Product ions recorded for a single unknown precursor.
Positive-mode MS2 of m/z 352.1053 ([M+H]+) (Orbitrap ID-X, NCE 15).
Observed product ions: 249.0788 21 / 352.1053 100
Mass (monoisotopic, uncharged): 351.0986
Looking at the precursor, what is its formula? C16H19ClN3O4+
Exercise: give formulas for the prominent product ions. 249.0788 C13H14ClN2O+
What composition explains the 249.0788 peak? C13H14ClN2O+
To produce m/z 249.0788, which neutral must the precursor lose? C3H5NO3
What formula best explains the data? C16H18ClN3O4
Unsaturation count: 9
Which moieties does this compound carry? carboxylic acid, amide, tertiary amine, benzene ring, piperidine, aryl chloride
Structure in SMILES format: c1cc2oc(C3CCN(CC(=O)NCC(=O)O)CC3)nc2cc1Cl
